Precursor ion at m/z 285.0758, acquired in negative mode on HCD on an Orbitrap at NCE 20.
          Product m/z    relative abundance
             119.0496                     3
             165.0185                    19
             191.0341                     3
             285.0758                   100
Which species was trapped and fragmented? [M-H]-
If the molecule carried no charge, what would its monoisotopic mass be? 286.0841
Neutral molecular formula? C16H14O5
Determine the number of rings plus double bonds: 10
Chemical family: Phenylpropanoids and polyketides / Flavonoids
How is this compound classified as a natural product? Shikimates and Phenylpropanoids; Flavonoids
Structural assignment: Cc1c(O)cc2c(c1O)C(=O)CC(c1ccc(O)cc1)O2
Name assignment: Poriol
In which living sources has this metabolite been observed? Pinus morrisonicola
